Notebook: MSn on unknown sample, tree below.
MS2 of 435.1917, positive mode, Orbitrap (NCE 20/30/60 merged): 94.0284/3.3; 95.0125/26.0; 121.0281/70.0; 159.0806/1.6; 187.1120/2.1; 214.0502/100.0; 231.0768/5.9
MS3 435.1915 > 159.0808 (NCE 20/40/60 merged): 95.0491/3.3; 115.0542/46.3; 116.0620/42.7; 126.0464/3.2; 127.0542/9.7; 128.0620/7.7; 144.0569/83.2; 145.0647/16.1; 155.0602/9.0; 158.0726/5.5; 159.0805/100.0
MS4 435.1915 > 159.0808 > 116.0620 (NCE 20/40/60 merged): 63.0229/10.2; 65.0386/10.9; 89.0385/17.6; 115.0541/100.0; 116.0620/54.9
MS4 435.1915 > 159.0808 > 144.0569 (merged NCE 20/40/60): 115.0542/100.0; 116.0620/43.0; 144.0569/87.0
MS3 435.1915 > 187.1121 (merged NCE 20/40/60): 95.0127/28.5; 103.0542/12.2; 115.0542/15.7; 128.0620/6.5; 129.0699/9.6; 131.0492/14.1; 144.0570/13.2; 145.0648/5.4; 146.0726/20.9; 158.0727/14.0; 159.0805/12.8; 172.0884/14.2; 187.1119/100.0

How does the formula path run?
C25H27N2O5+ -(C14H16N2O4)-> C11H11O+ -(C2H3O)-> C9H8+
C25H27N2O5+ -(C14H16N2O4)-> C11H11O+ -(CH3)-> C10H8O+
C25H27N2O5+ -(C12H12N2O4)-> C13H15O+
1. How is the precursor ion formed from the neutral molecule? [M+H]+
2. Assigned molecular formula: C25H26N2O5
3. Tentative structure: COc1ccc(C2(CNC(=O)c3ccc(NC(=O)c4ccco4)cc3)CCOCC2)cc1
4. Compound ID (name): JW 55
